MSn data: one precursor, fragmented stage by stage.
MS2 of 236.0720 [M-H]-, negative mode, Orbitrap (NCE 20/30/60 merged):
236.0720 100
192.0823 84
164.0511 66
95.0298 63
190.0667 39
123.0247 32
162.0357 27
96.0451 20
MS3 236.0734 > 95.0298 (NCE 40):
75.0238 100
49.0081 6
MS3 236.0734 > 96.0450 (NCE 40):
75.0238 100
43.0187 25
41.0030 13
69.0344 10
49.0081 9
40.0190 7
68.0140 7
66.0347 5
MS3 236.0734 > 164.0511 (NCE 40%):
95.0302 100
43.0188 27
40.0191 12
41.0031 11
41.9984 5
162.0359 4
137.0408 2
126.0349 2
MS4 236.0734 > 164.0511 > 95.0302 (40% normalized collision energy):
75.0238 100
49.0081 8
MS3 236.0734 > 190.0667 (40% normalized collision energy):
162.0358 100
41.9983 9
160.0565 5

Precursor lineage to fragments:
C12H11FNO3- -(C6H7NO3)-> C6H4F-
C12H11FNO3- -(C7H5FO2)-> C5H6NO-
C12H11FNO3- -(FH5O3)-> C12H6N-
C12H11FNO3- -(CH2O2)-> C11H9FNO-
formula	C12H12FNO3
smiles	O=C(O)C1CCCN1C(=O)c1ccc(F)cc1
